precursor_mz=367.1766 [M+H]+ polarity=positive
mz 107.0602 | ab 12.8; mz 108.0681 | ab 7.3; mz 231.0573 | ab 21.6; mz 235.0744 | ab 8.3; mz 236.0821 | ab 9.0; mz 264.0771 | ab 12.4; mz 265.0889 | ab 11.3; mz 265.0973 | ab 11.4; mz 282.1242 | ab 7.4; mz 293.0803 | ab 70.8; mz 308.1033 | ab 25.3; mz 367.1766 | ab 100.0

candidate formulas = C20H22N4O3 (+0.4 ppm), C9H25ClF2N8O3 (-3.5 ppm), C10H23FN10O2S (-4.6 ppm), C19H27ClN2O3 (-4.6 ppm); 33 CHNOPSFCl formulas within 5 ppm
formula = C20H22N4O3
precursor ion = C20H23N4O3+
class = Diazanaphthalenes / Benzodiazines
groups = aniline nitrogen; urea; benzene ring
smiles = CCCNC(=O)N1N=C(c2ccc(N)cc2)c2cc3c(cc2C1C)OCO3
instrument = Orbitrap ID-X, MSn scans merged into one pseudo-MS2
collision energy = stepped or merged NCE 15/20/40/45/60
